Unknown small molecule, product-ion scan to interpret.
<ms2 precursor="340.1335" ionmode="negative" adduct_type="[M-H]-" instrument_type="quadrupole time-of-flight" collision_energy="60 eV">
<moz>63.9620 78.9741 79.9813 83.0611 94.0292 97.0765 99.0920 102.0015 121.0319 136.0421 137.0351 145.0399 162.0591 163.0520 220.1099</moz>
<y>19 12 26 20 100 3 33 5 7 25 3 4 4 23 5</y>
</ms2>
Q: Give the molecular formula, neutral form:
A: C15H23N3O4S
Q: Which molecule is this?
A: 3-[4-(butane-1-sulfonyl)-1,4-diazepane-1-carbonyl]pyridin-2-ol
Q: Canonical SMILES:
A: CCCCS(=O)(=O)N1CCCN(C(=O)c2cccnc2O)CC1
